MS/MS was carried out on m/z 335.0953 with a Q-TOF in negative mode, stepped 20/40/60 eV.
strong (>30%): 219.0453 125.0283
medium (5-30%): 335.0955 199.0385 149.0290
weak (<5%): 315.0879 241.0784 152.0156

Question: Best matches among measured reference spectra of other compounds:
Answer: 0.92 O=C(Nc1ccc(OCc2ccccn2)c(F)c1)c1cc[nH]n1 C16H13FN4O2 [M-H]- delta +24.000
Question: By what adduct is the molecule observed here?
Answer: [M-H]-
Question: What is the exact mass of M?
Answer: 336.1023
Question: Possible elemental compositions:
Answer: C18H13FN4O2 (+1.0 ppm), C12H24Cl2F2N2S (+6.1 ppm), C8H23Cl2N6O2P (+8.5 ppm), C13H11F3N8 (-9.8 ppm); 83 CHNOPSFCl formulas within 10 ppm
Question: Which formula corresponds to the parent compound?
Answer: C18H13FN4O2
Question: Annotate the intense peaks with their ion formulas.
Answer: 199.0385 C10H5N3O2-
Question: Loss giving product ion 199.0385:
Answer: C8H7FN
Question: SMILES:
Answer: N#Cc1cccc(COc2ccc(NC(=O)c3cc[nH]n3)cc2F)c1
Question: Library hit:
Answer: N-{4-[(3-cyanophenyl)methoxy]-3-fluorophenyl}-1H-pyrazole-3-carboxamide
